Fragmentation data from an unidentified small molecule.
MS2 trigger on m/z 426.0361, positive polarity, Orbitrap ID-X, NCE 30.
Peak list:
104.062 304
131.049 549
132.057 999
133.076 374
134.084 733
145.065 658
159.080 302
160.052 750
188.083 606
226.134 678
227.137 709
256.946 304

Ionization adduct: [M+H]+
State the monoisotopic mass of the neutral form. 425.0288
Parent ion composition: C18H18FINO2+
Main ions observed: 256.946 C9H6IO+, 188.083 C12H12O2+, 145.065 C10H9O+
Interpret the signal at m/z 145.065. C10H9O+
Loss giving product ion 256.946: C9H12FNO
Write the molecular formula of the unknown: C18H17FINO2
Ring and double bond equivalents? 10
Please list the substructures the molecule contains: aniline nitrogen, benzene ring, aryl fluoride, alkyne
Tentative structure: C(C#C)Oc1c(I)cc(CNc2ccc(F)cc2)cc1OCC
Compound: N-[3-ethoxy-5-iodo-4-(2-propynyloxy)benzyl]-N-(4-fluorophenyl)amine
